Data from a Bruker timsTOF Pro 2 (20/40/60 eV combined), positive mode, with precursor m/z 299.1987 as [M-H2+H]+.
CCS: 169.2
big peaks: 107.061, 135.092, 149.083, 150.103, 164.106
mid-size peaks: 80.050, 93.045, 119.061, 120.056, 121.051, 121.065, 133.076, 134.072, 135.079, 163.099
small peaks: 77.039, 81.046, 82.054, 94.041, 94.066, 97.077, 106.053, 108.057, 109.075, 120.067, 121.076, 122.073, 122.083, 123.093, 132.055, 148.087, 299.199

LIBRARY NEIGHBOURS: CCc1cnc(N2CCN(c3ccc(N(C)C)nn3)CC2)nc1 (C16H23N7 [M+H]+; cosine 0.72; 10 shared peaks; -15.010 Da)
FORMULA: C16H24N6
RDBE: 8
GROUPS: secondary amine, tertiary amine, imidazole, pyrazole
SMILES: C(NCc1cnn2c1CN(C)CC2)(c1nccn1C)C1CC1
